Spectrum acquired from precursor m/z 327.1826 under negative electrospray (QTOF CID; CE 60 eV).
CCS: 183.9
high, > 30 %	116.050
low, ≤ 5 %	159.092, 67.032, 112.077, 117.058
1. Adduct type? [M-H]-
2. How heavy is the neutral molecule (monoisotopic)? 328.1899
3. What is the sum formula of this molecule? C18H24N4O2
4. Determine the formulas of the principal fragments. 159.092 C10H11N2-, 116.050 C8H6N-
5. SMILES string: CC(NC(=O)NC1CCCCC1O)c1ccccc1-n1cccn1
